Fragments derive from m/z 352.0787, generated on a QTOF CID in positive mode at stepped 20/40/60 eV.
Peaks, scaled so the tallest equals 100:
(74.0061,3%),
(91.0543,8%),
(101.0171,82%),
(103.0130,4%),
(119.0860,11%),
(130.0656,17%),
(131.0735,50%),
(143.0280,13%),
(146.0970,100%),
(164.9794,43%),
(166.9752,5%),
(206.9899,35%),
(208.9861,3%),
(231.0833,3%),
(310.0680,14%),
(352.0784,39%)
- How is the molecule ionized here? [M+H]+
- Anyone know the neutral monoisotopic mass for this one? 351.0711
- Give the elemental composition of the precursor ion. C15H18N3O3S2+
- Determine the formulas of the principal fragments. 146.0970 C10H12N+; 131.0735 C9H9N+; 101.0171 C3H5N2S+
- Peak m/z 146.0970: C10H12N+
- If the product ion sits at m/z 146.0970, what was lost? C5H6N2O3S2
- Which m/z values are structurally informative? 91.0543 = benzyl/tropylium
- What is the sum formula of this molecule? C15H17N3O3S2
- Rings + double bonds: 9
- Substructures: amide, aniline nitrogen, sulfonamide, benzene ring, thiazole
- In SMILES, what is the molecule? c1c(C)c(C)cc2c1CCN2S(=O)(=O)c1cnc(NC(C)=O)s1
